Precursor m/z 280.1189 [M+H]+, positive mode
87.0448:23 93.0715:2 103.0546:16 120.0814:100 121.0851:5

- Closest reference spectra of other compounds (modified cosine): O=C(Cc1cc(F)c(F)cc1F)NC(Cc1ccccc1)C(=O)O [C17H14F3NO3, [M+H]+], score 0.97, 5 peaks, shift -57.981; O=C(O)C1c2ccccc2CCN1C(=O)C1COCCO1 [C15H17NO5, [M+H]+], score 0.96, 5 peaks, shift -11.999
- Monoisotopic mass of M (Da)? 279.1107
- Determine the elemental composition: C14H17NO5
- Identify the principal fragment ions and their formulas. 120.0814 C8H10N+, 103.0546 C8H7+, 87.0448 C4H7O2+
- What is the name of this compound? (2S)-2-[(1,4-dioxan-2-yl)formamido]-3-phenylpropanoic acid
- Candidate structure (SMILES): O=C(O)C(Cc1ccccc1)NC(=O)C1COCCO1
- Instrument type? Bruker timsTOF Pro 2
- Collision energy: 40 eV
- CCS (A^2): 159.4
